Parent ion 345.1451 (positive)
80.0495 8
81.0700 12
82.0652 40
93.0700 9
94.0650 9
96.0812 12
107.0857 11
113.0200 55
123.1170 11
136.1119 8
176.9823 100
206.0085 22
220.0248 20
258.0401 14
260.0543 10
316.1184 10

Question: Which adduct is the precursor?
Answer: [M+H]+
Question: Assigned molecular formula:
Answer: C16H22F2N2O2S
Question: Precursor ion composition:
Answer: C16H23F2N2O2S+
Question: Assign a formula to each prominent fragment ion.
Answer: 176.9823 C6H3F2O2S+, 113.0200 C6H3F2+, 82.0652 C5H8N+
Question: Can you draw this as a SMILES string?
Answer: c1c(F)cc(S(=O)(=O)N2CCC(C3NCC3(C)C)CC2)cc1F
Question: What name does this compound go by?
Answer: 1-(3,5-difluorobenzenesulfonyl)-4-(3,3-dimethylazetidin-2-yl)piperidine
Question: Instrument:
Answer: Bruker timsTOF Pro 2
Question: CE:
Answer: 40 eV
Question: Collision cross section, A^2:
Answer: 177.7
